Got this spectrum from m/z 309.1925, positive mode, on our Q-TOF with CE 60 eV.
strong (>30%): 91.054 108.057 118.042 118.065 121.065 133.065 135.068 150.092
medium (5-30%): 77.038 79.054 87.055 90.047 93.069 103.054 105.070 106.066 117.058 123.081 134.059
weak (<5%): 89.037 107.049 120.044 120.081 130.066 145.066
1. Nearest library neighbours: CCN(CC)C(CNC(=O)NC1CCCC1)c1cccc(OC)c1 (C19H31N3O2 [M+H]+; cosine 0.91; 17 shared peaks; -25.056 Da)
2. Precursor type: [M+H]+
3. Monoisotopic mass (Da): 308.1848
4. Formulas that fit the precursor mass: C15H24N4O3 (+1.2 ppm), C13H26F2N4S (+1.9 ppm), C9H25N8O2P (+4.6 ppm), C15H27ClF2N2 (+6.9 ppm), C15H29FO3S (+10.0 ppm); 16 CHNOPSFCl formulas within 10 ppm
5. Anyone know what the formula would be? C15H24N4O3
6. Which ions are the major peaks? 150.092 C9H12NO+, 133.065 C9H9O+, 121.065 C8H9O+, 118.065 C8H8N+, 91.054 C7H7+
7. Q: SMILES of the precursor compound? COc1cccc(C(CNC(=O)CNC(=O)CN)N(C)C)c1
